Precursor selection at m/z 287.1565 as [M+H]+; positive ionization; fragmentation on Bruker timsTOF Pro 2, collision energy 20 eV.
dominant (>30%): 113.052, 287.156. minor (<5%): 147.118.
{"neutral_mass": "286.1481", "formula": "C17H19FN2O", "fragments": "113.052 C5H6FN2+", "smiles": "C(=O)(Cc1ccc(CC(C)C)cc1)Nc1ccncc1F"}
